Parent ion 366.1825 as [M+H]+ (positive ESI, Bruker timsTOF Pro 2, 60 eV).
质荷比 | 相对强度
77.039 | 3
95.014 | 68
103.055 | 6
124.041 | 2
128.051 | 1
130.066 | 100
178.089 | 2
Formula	C21H23N3O3
Smiles	O=C(CCc1c[nH]c2ccccc12)NC1CCN(C(=O)c2ccco2)CC1
